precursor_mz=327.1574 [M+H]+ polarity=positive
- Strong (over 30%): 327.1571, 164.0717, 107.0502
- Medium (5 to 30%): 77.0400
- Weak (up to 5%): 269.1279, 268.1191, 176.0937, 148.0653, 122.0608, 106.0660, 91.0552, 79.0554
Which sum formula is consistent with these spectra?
C16H18N6O2
Note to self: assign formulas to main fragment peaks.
164.0717 C9H10NO2+, 107.0502 C7H7O+, 79.0554 C6H7+, 77.0400 C6H5+
Which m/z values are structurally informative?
91.0552 = benzyl/tropylium; 77.0400 = phenyl
What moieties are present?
amide; benzene ring; imidazole; pyrimidine
Proposed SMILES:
CCn1cnc2c(NCc3cccc(OCC(N)=O)c3)ncnc21
Instrument:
Bruker timsTOF Pro 2
Energy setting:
stepped 20/40/60 eV
Collision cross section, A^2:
174.3
